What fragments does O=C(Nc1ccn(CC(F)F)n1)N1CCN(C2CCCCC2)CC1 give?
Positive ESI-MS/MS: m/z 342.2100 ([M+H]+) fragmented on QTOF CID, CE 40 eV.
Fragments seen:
83.086 4 <C6H11+>, 87.093 33 <C4H11N2+>, 154.042 17 <C6H5FN3O+>, 169.170 75 <C10H21N2+>, 174.048 100 <C6H6F2N3O+>
